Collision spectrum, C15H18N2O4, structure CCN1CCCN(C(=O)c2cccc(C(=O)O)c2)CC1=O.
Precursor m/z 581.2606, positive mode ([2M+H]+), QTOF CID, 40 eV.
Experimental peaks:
149.024/19 C8H5O3+; 190.087/9 C11H12NO2+;
273.124/100 C15H17N2O3+; 291.135/42 C15H19N2O4+
Ion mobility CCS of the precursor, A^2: 223.7
